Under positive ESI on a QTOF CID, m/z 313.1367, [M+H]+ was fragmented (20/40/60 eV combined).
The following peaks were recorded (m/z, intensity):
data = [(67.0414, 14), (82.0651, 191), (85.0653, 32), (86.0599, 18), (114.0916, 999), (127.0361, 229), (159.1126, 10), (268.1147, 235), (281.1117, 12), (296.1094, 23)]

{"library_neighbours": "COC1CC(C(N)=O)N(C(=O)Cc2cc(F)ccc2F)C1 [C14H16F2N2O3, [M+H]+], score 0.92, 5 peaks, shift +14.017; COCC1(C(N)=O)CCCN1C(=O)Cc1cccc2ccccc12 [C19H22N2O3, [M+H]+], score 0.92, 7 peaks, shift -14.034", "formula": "C15H18F2N2O3", "fragments": "268.1147 C14H16F2NO2+; 127.0361 C7H5F2+; 114.0916 C6H12NO+", "smiles": "COCC1(C(N)=O)CCCN1C(=O)Cc1ccc(F)cc1F"}
